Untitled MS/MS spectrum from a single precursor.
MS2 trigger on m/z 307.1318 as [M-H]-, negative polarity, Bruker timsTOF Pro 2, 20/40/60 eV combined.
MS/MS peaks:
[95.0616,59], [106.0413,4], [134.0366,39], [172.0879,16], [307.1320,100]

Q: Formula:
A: C16H16N6O
Q: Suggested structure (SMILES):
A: Cc1cc(C)n(-c2ccc(C(=O)Nc3ccc(N)nc3)cn2)n1
